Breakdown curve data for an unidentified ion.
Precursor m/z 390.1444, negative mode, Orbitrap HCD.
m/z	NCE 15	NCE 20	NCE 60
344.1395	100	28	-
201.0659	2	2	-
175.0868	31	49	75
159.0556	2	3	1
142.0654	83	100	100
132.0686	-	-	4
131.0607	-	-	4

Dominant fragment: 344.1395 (C21H18N3O2-) at low energy, 142.0654 (C10H8N-) at high energy.
Adduct	[M+HCOO]-
Fragments	344.1395 C21H18N3O2-, 175.0868 C10H11N2O-, 142.0654 C10H8N-
Formula	C21H19N3O2
Smiles	CC(=O)N1CCc2cc(NC(=O)Nc3cccc4ccccc34)ccc21
